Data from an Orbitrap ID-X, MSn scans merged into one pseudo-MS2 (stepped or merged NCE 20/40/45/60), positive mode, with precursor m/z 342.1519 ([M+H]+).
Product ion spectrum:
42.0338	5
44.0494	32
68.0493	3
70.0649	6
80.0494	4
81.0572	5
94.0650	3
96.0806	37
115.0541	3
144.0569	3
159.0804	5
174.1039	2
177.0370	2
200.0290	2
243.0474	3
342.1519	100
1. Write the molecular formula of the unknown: C20H23NO2S
2. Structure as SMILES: COc1ccc2c(c1)C(C1CCN(C)CC1)Oc1ccccc1S2
